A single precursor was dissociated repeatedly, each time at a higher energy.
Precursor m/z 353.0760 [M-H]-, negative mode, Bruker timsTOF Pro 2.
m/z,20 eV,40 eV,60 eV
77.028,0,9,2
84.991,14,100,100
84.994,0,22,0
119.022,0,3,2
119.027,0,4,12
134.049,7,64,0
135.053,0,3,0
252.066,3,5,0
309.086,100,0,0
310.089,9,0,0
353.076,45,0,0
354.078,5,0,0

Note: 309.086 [C15H12F3N2O2-] is the top peak at low CE, replaced by 84.991 [CF3O-] once the energy is high.
formula: C16H13F3N2O4
smiles: c1cc(C(=O)N(C)Cc2ccc(OC(F)(F)F)cc2)cnc1C(=O)O
